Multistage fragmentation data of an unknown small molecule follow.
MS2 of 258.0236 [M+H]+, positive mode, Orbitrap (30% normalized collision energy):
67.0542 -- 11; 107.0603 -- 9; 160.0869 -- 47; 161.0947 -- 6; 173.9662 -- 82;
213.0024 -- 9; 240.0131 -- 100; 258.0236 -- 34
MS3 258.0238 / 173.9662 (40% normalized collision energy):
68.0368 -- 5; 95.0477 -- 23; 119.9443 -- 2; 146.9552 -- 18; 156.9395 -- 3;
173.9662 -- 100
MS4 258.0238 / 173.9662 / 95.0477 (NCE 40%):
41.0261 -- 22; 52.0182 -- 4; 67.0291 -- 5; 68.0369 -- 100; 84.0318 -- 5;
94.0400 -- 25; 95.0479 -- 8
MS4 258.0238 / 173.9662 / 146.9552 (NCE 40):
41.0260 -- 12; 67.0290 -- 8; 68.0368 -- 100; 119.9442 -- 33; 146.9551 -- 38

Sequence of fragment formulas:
C9H13BrN3O+, minus C5H8O gives C4H5BrN3+, minus Br gives C4H5N3+
C9H13BrN3O+, minus C5H8O gives C4H5BrN3+, minus CHN gives C3H4BrN2+
Neutral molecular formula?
C9H12BrN3O
Give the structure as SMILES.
OC1(CNc2ncncc2Br)CCC1
Identify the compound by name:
1-{[(5-bromopyrimidin-4-yl)amino]methyl}cyclobutan-1-ol
